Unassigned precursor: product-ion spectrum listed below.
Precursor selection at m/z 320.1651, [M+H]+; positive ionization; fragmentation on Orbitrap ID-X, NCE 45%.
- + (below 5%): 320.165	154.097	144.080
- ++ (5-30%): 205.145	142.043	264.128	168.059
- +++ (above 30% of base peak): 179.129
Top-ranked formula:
C14H21N7S
Rings/DBs:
8
Proposed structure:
Cc1cc(N(C)C)nc(N2CCN(c3nnc(C)s3)CC2)n1
